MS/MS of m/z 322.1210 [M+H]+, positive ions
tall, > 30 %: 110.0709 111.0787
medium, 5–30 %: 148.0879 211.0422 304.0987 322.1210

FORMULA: C15H19N3O3S
SMILES: O=C(Cn1cnc2sccc2c1=O)NCC1(O)CCCCC1
INSTRUMENT: Orbitrap ID-X
COLLISION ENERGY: NCE 30%
